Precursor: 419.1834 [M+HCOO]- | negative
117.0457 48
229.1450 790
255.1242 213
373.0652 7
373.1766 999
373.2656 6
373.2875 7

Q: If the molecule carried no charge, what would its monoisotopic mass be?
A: 374.1855
Q: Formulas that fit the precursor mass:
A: C15H29F3N2O3S (+0.3 ppm), C13H32ClN4O4P (+0.6 ppm), C21H22N6O (-0.8 ppm); 39 CHNOPSFCl formulas within 5 ppm
Q: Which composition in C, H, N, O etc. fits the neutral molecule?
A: C21H22N6O
Q: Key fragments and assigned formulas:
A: 373.1766 C21H21N6O-; 255.1242 C14H15N4O-; 229.1450 C13H17N4-; 117.0457 C7H5N2-
Q: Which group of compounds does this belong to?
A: Benzene and substituted derivatives / N-phenylureas
Q: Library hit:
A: Glasdegib
Q: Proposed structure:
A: CN1CCC(NC(=O)Nc2ccc(C#N)cc2)CC1c1nc2ccccc2[nH]1
Q: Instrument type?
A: Orbitrap ID-X
Q: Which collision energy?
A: NCE 20
